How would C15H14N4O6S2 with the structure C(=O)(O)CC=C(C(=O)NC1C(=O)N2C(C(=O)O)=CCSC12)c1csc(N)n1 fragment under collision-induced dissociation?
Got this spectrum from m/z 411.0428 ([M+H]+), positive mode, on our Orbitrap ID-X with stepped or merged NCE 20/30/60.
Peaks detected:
strong (>30%): 97.0105 137.0166 139.0323 152.0340 167.0272 193.0065 211.0171 224.0488 268.0387
medium (5-30%): 106.0285 124.0391 144.0112 165.9956 173.0378 180.0589 250.0281
